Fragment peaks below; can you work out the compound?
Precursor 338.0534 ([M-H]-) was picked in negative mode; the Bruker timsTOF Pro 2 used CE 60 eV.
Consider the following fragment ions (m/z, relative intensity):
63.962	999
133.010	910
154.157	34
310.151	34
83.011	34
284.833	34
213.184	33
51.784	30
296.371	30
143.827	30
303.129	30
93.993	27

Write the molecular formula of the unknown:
C15H17NO4S2
Key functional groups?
carboxylic acid; sulfonamide; benzene ring; piperidine; thiophene
Propose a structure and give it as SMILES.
O=C(O)CC1CCCCN1S(=O)(=O)c1csc2ccccc12
